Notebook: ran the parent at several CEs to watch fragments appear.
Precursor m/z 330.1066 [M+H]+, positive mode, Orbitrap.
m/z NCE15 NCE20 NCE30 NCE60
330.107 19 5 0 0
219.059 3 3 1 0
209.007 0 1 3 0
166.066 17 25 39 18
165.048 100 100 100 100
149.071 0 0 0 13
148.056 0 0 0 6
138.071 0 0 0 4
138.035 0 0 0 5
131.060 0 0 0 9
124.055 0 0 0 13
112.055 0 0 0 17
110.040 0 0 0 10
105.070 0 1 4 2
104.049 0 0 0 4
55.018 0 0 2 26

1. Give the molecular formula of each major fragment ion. 166.066 C9H9FNO+; 165.048 C8H9N2S+; 124.055 C7H7FN+; 112.055 C6H7FN+; 55.018 C3H3O+
2. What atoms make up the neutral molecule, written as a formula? C17H16FN3OS
3. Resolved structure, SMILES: Cc1cc(C)c(C#N)c(SCCC(=O)Nc2ccc(F)cc2)n1
4. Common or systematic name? 3-[(3-cyano-4,6-dimethyl-2-pyridinyl)sulfanyl]-N-(4-fluorophenyl)propanamide
